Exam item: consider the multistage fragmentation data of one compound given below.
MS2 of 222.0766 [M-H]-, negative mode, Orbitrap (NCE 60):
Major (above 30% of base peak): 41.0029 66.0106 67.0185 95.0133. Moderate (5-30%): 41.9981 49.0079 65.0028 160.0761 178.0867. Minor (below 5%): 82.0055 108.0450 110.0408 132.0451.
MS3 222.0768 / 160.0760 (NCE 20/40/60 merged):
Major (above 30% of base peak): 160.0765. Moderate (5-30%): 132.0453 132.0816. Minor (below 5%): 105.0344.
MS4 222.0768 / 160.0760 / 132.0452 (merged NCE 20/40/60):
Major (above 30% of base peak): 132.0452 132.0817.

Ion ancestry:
C11H12NO4-, minus CH2O3 gives C10H10NO-, minus C2H4 gives C8H6NO-
Formula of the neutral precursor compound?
C11H13NO4
In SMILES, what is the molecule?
O=C(O)C1CCCCN1C(=O)c1ccco1
What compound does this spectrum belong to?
1-(furan-2-carbonyl)piperidine-2-carboxylic acid
